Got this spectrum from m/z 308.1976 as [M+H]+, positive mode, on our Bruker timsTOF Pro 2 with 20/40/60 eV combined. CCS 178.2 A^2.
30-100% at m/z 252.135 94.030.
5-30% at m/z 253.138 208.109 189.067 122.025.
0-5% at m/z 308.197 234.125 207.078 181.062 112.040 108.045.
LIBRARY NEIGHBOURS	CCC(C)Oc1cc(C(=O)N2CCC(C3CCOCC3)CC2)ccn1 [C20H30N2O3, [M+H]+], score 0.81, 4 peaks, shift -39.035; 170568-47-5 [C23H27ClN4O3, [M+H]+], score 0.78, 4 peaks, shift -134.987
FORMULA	C16H25N3O3
FRAGMENTS	252.135 C12H18N3O3+; 122.025 C6H4NO2+; 94.030 C5H4NO+
SMILES	c1cc(OC(C)(C)C)cnc1C(=O)N1CC(O)C(N(C)C)C1
NAME	(3S,4S)-1-[5-(tert-butoxy)pyridine-2-carbonyl]-4-(dimethylamino)pyrrolidin-3-ol
